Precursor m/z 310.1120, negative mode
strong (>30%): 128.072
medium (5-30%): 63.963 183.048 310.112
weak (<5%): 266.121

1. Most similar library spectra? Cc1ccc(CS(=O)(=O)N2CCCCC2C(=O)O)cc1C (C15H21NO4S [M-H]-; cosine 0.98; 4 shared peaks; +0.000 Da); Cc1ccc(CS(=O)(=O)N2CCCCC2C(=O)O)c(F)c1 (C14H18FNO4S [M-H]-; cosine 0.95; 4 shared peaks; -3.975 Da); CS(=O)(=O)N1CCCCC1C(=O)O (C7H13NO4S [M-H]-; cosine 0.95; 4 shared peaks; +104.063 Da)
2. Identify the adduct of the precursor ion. [M-H]-
3. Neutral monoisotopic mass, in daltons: 311.1191
4. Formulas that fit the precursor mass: C15H21NO4S (+0.5 ppm), C12H19F2NO6 (+4.0 ppm), C19H13N5 (+7.0 ppm); 35 CHNOPSFCl formulas within 10 ppm
5. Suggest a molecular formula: C15H21NO4S
6. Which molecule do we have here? (2S)-1-[(4-ethylphenyl)methanesulfonyl]piperidine-2-carboxylic acid
7. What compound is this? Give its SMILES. CCc1ccc(CS(=O)(=O)N2CCCCC2C(=O)O)cc1
8. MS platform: Bruker timsTOF Pro 2
9. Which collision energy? stepped 20/40/60 eV
10. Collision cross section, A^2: 174.3
